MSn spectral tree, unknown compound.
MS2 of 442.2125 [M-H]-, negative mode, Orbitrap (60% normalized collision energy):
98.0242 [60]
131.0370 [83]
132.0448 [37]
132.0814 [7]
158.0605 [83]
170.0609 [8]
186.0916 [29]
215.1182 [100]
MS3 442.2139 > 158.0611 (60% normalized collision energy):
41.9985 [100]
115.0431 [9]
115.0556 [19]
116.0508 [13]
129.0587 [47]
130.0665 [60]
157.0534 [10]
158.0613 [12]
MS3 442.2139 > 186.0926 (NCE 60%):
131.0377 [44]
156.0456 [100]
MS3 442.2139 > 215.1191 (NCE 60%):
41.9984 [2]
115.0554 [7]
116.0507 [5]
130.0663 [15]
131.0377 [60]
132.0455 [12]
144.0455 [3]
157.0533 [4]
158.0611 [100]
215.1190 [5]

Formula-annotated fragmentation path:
C27H28N3O3- -(C17H20N2O2)-> C10H8NO-
C27H28N3O3- -(C15H16N2O2)-> C12H12NO-
C27H28N3O3- -(C14H13NO2)-> C13H15N2O-
1. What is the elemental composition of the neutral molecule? C27H29N3O3
2. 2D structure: O=C1Nc2ccccc2C1C1CCN(C(=O)C2CC(=O)N(c3ccc4c(c3)CCC4)C2)CC1
